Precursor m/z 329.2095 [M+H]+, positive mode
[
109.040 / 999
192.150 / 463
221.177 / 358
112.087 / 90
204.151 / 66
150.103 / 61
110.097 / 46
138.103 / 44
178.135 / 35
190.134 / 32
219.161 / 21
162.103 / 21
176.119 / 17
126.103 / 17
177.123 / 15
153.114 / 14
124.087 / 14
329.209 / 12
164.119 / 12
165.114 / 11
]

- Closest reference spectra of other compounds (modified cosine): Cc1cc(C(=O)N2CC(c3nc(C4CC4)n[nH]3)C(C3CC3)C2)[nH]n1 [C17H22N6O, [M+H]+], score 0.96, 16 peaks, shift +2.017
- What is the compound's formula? C17H24N6O
- Proposed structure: Cc1cc(C(=O)N2CC(c3nc(C(C)C)n[nH]3)C(C3CC3)C2)[nH]n1
- Which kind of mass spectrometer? Bruker timsTOF Pro 2
- Collision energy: 40 eV
- CCS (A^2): 182.3
